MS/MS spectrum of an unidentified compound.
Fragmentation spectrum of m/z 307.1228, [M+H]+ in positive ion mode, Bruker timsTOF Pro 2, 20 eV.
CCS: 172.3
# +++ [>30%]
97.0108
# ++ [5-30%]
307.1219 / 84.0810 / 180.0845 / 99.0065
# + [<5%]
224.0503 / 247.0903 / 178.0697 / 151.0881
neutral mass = 306.1150
precursor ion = C14H19N4O2S+
fragments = 180.0845 C10H14NS+, 97.0108 C5H5S+, 84.0810 C5H10N+
diagnostic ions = 84.0810 = tetrahydropyridinium (piperidine type)
formula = C14H18N4O2S
rdbe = 8
groups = ester, methoxy, tertiary amine, piperidine, thiophene
smiles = COC(=O)c1cn(C2CCN(Cc3cccs3)CC2)nn1
